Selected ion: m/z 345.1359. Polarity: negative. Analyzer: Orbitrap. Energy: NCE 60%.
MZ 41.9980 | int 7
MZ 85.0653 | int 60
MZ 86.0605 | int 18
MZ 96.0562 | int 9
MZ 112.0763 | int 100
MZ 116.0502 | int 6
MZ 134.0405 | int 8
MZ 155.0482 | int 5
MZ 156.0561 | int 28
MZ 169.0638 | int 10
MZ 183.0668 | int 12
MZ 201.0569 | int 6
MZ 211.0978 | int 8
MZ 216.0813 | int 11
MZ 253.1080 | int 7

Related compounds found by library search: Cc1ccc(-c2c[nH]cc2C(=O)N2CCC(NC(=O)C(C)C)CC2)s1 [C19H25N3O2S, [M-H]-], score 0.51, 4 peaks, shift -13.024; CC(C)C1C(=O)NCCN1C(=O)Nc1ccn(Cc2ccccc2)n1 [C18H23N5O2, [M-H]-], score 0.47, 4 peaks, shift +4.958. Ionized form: [M-H]-. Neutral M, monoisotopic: 346.1441. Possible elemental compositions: C15H21F3N4S (-2.1 ppm), C10H27N4O5PS (-2.3 ppm), C17H19FN4O3 (-2.7 ppm); 36 CHNOPSFCl formulas within 5 ppm. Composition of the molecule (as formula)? C17H19FN4O3. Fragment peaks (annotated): 156.0561 C9H6N3-; 112.0763 C6H10NO-; 86.0605 C4H8NO-. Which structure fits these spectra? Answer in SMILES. CC(C)(C(=O)O)C(=O)N1CCn2c(Cc3ccccc3F)nnc2C1.
